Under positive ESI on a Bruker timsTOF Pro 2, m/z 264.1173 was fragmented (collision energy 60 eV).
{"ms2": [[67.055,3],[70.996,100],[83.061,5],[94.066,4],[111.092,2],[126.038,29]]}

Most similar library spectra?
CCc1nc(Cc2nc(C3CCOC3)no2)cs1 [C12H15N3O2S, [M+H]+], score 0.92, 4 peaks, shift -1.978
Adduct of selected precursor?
[M+H]+
Identify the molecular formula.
C13H17N3OS
Annotate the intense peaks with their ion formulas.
126.038 C6H8NS+; 83.061 C4H7N2+
Can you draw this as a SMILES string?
CCc1nc(Cc2nc(C3CCCC3)no2)cs1
